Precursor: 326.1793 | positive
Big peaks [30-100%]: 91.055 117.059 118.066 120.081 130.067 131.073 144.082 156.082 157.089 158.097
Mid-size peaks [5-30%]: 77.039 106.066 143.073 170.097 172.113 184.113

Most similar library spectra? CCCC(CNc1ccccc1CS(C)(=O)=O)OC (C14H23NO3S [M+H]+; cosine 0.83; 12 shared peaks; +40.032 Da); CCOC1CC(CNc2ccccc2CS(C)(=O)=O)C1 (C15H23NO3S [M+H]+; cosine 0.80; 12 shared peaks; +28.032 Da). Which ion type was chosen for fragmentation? [M+H]+. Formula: C17H27NO3S. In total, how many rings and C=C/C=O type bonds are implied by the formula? 5. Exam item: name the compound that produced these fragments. N-[(4-ethoxycyclohexyl)methyl]-2-(methanesulfonylmethyl)aniline. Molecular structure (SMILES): CCOC1CCC(CNc2ccccc2CS(C)(=O)=O)CC1. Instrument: Bruker timsTOF Pro 2. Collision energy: 60 eV. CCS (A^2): 183.0.
